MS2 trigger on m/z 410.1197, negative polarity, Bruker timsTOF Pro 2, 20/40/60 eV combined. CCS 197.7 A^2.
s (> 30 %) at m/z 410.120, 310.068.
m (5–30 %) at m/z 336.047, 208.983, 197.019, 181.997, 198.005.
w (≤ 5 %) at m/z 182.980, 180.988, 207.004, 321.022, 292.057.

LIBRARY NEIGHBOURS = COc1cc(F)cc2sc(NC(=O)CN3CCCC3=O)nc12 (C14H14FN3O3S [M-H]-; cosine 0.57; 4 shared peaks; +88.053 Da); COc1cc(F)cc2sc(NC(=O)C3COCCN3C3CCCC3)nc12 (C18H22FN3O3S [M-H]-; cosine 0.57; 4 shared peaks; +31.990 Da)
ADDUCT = [M-H]-
FORMULA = C18H22FN3O5S
NEUTRAL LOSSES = C5H8O2 (a Boc group, as isobutene + CO2) to 310.068
RDBE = 9
GROUPS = amide; methoxy; carbamate; benzene ring; morpholine; thiazole; aryl fluoride
SMILES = COc1cc(F)cc2sc(NC(=O)C3COCCN3C(=O)OC(C)(C)C)nc12
